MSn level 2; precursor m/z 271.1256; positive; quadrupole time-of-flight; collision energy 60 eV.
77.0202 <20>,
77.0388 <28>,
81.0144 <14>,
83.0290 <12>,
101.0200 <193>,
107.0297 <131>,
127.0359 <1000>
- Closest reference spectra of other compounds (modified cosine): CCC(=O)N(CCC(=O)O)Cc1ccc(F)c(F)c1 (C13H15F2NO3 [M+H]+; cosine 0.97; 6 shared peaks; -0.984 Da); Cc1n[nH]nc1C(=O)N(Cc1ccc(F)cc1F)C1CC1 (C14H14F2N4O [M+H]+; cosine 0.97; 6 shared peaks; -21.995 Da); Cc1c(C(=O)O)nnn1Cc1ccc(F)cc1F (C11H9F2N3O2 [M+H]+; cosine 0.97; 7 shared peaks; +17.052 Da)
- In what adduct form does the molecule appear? [M+H]+
- Possible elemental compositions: C13H16F2N2O2 (+1.3 ppm), C16H18N2S (-2.8 ppm), C8H17ClF2N6 (+4.4 ppm), C12H21ClF2O2 (-5.5 ppm), C8H19FN4O3S (+7.9 ppm); 21 CHNOPSFCl formulas within 10 ppm
- Which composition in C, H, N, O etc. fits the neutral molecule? C13H16F2N2O2
- Top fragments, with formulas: 127.0359 C7H5F2+, 107.0297 C7H4F+
- Do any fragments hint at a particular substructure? 77.0388 = phenyl
- Determine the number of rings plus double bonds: 6
- Enter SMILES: NC(=O)C1(O)CCCN(Cc2ccc(F)cc2F)C1
